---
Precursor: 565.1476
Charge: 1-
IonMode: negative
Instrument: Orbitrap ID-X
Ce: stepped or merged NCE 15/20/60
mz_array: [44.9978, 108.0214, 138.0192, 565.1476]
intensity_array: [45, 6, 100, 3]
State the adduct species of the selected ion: [M+HCOO]-
Monoisotopic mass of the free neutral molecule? 520.1482
What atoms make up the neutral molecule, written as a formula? C27H24N2O9
Q: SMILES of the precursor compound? O=C(Oc1ccc([N+](=O)[O-])cc1)N1CCC(C(O)(c2ccc3c(c2)OCO3)c2ccc3c(c2)OCO3)CC1
